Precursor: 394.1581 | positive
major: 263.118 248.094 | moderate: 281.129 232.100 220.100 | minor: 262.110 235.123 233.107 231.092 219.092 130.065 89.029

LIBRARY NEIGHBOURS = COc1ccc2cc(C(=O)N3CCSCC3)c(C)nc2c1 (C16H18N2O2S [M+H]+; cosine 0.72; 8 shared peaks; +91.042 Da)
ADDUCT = [M+H]+
CANDIDATE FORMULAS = C14H24F5N3O2S (-0.3 ppm), C22H23N3O2S (-0.7 ppm), C24H24ClNO2 (+3.2 ppm); 57 CHNOPSFCl formulas within 5 ppm
FORMULA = C22H23N3O2S
PRECURSOR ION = C22H24N3O2S+
RDBE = 13
GROUPS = amide, methoxy, aniline nitrogen, thioether, benzene ring, pyridine
SMILES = COc1cccc(Nc2cc(C(=O)N3CCSCC3)nc3ccc(C)cc23)c1
NAME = N-(3-METHOXYPHENYL)-6-METHYL-2-(THIOMORPHOLINE-4-CARBONYL)QUINOLIN-4-AMINE
INSTRUMENT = Orbitrap ID-X
COLLISION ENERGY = 60% (normalized)
